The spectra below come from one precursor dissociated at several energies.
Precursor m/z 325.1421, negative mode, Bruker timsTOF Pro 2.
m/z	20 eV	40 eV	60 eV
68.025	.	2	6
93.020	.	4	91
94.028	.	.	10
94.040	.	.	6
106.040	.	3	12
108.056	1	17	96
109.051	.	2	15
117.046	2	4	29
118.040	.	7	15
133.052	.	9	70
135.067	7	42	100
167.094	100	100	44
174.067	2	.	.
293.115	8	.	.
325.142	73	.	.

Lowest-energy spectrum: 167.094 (C7H11N4O-) on top. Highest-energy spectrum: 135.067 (C6H7N4-) on top.
{"adduct": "[M-H]-", "fragments": "167.094 C7H11N4O-; 135.067 C6H7N4-; 133.052 C6H5N4-; 118.040 C6H4N3-; 117.046 C7H5N2-; 109.051 C4H5N4-; 108.056 C5H6N3-; 106.040 C5H4N3-", "formula": "C16H18N6O2", "smiles": "COC1CC(c2ncn[nH]2)N(C(=O)Cn2ncc3ccccc32)C1"}
